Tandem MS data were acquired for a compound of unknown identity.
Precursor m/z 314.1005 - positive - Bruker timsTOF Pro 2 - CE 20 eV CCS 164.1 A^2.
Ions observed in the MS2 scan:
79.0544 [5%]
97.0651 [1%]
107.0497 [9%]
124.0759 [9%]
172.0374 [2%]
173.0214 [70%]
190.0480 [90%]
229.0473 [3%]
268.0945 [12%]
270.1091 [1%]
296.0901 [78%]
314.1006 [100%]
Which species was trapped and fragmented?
[M+H]+
Neutral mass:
313.0926
Formula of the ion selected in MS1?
C15H15F3NO3+
Top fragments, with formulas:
296.0901 C15H13F3NO2+; 268.0945 C14H13F3NO+; 190.0480 C8H7F3NO+; 173.0214 C8H4F3O+; 124.0759 C7H10NO+; 107.0497 C7H7O+; 79.0544 C6H7+
Label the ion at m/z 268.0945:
C14H13F3NO+
Characteristic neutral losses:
H2O (water) to 296.0901, CH2O2 (formic acid (or H2O + CO)) to 268.0945
Give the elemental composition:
C15H14F3NO3
Unsaturation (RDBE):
8
Moieties:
carboxylic acid, amide, benzene ring, pyrrolidine, aryl fluoride
Translate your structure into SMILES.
O=C(O)C1CC2CCC1N2C(=O)c1ccc(C(F)F)cc1F
